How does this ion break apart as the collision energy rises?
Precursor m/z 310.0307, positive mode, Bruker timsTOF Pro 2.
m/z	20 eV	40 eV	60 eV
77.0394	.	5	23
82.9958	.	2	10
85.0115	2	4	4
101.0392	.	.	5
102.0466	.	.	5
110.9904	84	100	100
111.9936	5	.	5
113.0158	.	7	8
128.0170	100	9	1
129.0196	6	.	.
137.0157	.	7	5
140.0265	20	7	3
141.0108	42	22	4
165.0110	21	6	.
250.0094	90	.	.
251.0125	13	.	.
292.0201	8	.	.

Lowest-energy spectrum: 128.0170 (C5H6NOS+) on top. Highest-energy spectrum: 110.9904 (C5H3OS+) on top.
{"adduct": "[M+H]+", "formula": "C14H12ClNO3S", "smiles": "O=C(O)CC(NC(=O)c1cccs1)c1ccccc1Cl"}
